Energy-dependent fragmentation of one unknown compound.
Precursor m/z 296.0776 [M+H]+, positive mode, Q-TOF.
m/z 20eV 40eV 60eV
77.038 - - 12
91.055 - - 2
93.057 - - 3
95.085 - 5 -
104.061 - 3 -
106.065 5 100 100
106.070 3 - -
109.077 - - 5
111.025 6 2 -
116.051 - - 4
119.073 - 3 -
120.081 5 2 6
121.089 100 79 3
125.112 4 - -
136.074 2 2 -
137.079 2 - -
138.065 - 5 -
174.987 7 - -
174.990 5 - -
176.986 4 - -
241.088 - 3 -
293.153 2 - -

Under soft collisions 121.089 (C8H11N+) leads; under hard collisions 106.065 (C7H8N+) leads.
- Give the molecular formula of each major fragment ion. 121.089 C8H11N+, 106.065 C7H8N+, 77.038 C6H5+
- What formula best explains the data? C14H17NO2S2
- Annotation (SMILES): CCc1ccccc1NS(=O)(=O)c1cc(C)sc1C
- Chemical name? N-(2-ethylphenyl)-2,5-dimethylthiophene-3-sulfonamide
